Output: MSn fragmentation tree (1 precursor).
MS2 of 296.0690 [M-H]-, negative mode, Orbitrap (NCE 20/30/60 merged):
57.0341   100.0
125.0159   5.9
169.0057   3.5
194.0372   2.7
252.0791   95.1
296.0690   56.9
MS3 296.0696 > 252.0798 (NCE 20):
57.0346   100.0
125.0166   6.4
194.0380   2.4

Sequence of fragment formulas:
C14H15ClNO4- -(CO2)-> C13H15ClNO2-
1. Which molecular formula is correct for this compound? C14H16ClNO4
2. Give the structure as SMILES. O1CCN(C(=O)c2cccc(C)c2Cl)C(CC(=O)O)C1
